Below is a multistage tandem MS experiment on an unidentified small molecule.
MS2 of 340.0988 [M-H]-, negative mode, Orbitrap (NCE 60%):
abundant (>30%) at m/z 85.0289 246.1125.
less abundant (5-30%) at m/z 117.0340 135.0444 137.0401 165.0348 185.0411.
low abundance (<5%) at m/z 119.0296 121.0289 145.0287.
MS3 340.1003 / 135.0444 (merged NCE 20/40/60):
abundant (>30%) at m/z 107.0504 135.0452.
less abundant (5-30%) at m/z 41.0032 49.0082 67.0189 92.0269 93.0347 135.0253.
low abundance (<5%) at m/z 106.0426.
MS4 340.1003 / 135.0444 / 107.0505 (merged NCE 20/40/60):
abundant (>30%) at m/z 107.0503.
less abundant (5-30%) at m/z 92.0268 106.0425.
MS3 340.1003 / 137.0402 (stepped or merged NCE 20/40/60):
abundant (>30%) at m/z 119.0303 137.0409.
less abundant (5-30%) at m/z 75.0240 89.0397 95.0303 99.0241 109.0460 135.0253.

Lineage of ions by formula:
C16H16F2NO5-, minus C8H9F2NO3 gives C8H7O2-, minus CO gives C7H7O-
Q: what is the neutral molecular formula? C16H17F2NO5
Give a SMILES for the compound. O=C(O)C1(C(=O)N2CCOC(c3cccc(OC(F)F)c3)C2)CC1
